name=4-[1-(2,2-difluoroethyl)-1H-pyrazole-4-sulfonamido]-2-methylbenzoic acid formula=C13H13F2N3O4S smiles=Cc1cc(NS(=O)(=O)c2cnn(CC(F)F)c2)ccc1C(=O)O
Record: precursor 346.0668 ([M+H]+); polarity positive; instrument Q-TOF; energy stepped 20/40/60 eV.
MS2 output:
big peaks (above 30% of base peak): m/z 328.057 [C13H12F2N3O3S+]
mid-size peaks (5-30%): m/z 132.050,133.053,134.060 [C8H8NO+],346.068 [C13H14F2N3O4S+],104.050,195.004 [C5H5F2N2O2S+],81.045,196.007,106.066 [C7H8N+],105.058 [C7H7N+],151.063
